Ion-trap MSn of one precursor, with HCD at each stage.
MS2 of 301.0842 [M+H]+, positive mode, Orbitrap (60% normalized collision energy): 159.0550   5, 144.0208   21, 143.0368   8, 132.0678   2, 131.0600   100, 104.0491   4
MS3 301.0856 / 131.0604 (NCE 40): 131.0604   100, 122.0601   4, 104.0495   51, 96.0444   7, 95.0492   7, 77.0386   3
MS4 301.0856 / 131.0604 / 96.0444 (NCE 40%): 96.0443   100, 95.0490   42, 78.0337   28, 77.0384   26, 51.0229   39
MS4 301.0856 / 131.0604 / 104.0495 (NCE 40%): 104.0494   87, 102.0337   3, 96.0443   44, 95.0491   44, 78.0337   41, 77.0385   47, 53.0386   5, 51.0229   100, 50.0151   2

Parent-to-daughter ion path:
C15H14ClN4O+, minus C7H7ClN2O gives C8H7N2+, minus CHN gives C7H6N+
FORMULA: C15H13ClN4O
SMILES: O=C(Cc1c[nH]c2ncccc12)NCc1cc(Cl)ccn1
